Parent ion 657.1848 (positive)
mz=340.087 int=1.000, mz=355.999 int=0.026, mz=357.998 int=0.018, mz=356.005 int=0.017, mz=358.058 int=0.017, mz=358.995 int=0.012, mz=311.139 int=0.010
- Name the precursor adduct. [2M+Na]+
- So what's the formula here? C16H13F2N3O2
- Double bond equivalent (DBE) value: 11
- Which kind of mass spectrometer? Bruker timsTOF Pro 2
- Which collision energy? 20 eV
- Collision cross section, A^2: 249.0
